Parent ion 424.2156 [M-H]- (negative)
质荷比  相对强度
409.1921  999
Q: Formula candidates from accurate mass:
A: C23H28FN5O2 (+0.4 ppm), C18H31F4N5S (-1.8 ppm), C12H31ClF3N9O2 (-3.0 ppm), C15H35N7O3S2 (-3.3 ppm); 39 CHNOPSFCl formulas within 5 ppm
Q: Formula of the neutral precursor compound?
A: C23H28FN5O2
Q: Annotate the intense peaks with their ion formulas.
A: 409.1921 C22H24FN5O2-
Q: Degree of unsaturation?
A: 12
Q: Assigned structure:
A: CCc1ncnc(N(C)CC2CCN(C(=O)c3[nH]c4ccccc4c3OC)CC2)c1F
Q: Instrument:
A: Orbitrap ID-X
Q: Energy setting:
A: 30% (normalized)
